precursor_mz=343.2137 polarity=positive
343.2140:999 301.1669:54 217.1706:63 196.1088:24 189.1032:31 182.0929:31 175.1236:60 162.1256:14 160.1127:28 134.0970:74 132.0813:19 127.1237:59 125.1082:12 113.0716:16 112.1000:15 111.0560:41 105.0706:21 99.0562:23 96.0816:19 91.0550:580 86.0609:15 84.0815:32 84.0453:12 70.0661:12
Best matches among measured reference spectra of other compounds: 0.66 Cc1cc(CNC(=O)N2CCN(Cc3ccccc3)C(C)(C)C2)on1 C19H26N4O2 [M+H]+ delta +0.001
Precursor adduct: [M+H]+
Possible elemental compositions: C19H26N4O2 (+2.5 ppm), C11H30N6O4S (+4.4 ppm), C14H27ClN8 (+5.0 ppm); 33 CHNOPSFCl formulas within 10 ppm
Formula: C19H26N4O2
Note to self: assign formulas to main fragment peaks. 217.1706 C14H21N2+; 134.0970 C9H12N+; 91.0550 C7H7+
Any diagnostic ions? 91.0550 = benzyl/tropylium
Identify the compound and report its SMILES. Cc1cc(NC(=O)CN2CCC(C)N(Cc3ccccc3)CC2)no1
Identify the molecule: 2-(4-benzyl-5-methyl-1,4-diazepan-1-yl)-N-(5-methyl-1,2-oxazol-3-yl)acetamide
Instrument: Bruker timsTOF Pro 2
Energy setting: 20/40/60 eV combined
Collision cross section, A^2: 184.1
